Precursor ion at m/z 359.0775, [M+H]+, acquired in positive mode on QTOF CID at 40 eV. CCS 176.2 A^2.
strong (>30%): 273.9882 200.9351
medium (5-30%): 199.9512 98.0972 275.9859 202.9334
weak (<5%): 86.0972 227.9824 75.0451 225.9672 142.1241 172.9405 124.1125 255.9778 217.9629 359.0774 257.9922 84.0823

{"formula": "C15H20BrFN2O2", "smiles": "C1CCN(CC(CO)NC(=O)c2cc(Br)ccc2F)CC1"}
